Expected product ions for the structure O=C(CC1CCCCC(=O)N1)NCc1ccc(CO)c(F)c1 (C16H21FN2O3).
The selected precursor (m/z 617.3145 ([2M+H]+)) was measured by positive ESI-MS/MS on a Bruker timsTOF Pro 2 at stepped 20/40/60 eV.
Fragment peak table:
• m/z 112.076 intensidad 82 (C6H10NO+)
• m/z 127.091 intensidad 20
• m/z 154.087 intensidad 136 (C8H12NO2+)
• m/z 180.081 intensidad 37
• m/z 309.161 intensidad 999 (C16H22FN2O3+)
